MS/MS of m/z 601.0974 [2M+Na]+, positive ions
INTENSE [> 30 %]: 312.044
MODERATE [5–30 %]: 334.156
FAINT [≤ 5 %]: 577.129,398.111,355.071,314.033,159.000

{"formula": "C12H16ClNO3S", "smiles": "CC1CN(S(=O)(=O)c2ccc(Cl)cc2)CC1CO", "instrument": "Bruker timsTOF Pro 2", "collision_energy": "stepped 20/40/60 eV", "ccs": "233.8"}
